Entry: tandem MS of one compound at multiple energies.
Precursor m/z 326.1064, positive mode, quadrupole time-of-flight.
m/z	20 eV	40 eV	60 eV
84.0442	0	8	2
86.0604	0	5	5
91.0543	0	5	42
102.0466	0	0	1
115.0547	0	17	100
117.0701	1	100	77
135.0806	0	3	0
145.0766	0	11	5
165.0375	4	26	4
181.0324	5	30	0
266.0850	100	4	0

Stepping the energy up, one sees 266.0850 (C13H16NO3S+) lose its lead to 115.0547 (C9H7+).
Question: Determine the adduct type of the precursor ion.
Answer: [M+H]+
Question: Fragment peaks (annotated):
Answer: 266.0850 C13H16NO3S+, 181.0324 C9H9O2S+, 165.0375 C9H9OS+, 117.0701 C9H9+, 115.0547 C9H7+, 91.0543 C7H7+
Question: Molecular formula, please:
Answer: C15H19NO5S
Question: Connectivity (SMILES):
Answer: O=C(O)CC1COCCN1S(=O)(=O)c1ccc2c(c1)CCC2
